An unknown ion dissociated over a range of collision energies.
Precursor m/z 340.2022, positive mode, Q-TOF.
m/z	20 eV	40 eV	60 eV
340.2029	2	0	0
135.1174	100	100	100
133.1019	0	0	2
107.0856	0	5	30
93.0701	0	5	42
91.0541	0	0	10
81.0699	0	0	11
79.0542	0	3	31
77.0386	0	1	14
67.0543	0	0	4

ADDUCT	[M+H]+
FRAGMENTS	135.1174 C10H15+, 107.0856 C8H11+, 93.0701 C7H9+, 81.0699 C6H9+, 79.0542 C6H7+
FORMULA	C20H25N3O2
SMILES	COc1ccnc(C(=O)N(CCC#N)C23CC4CC(CC(C4)C2)C3)c1
